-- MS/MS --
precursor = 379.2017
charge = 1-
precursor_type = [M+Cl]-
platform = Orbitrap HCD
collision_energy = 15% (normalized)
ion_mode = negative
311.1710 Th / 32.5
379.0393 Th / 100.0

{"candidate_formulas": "C18H28N6O (-0.5 ppm), C10H30ClFN10 (-1.3 ppm), C23H30F2 (+2.2 ppm); 9 CHNOPSFCl formulas within 5 ppm", "formula": "C18H28N6O"}
